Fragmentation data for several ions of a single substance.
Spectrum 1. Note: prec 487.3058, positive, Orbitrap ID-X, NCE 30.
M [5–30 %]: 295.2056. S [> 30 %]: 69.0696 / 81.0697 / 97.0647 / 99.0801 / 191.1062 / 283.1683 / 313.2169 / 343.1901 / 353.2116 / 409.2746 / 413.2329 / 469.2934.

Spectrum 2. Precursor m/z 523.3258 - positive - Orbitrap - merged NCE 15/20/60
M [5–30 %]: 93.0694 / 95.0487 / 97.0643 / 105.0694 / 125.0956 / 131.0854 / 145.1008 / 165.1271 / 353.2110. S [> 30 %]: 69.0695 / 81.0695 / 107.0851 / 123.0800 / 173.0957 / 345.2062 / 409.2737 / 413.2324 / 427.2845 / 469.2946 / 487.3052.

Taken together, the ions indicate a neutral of 522.3197 from 487.3058 as [M+H-2H2O]+, 522.3185 from 523.3258 as [M+H]+.
Question: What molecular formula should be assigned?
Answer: C29H46O8
Question: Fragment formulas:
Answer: from the [M+H]+ precursor, 487.3052 C29H43O6+, 427.2845 C27H39O4+, 413.2324 C25H33O5+, 81.0695 C6H9+, 69.0695 C5H9+
Question: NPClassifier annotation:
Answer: Terpenoids; Steroids
Question: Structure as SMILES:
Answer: CC(=O)OC1CC2(C)C(CC1O)C(=O)C=C1C2CCC2(C)C(C(C)(O)C(O)CCC(C)(C)O)CCC12O
Question: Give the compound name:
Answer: 2-O-Acetyl-20-hydroxyecdysone
